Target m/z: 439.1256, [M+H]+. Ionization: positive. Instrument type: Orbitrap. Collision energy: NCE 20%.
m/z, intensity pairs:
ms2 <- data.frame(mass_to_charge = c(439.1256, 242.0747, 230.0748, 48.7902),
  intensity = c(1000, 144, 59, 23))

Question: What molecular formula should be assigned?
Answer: C22H22N4O2S2
Question: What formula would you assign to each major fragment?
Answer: 242.0747 C13H12N3S+, 230.0748 C12H12N3S+
Question: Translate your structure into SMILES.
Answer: CCc1nn2c(CNS(=O)(=O)c3ccc4c(c3)CCC4)c(-c3ccccc3)nc2s1
Question: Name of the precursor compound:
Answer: N-({2-ETHYL-6-PHENYLIMIDAZO[2,1-B][1,3,4]THIADIAZOL-5-YL}METHYL)-2,3-DIHYDRO-1H-INDENE-5-SULFONAMIDE
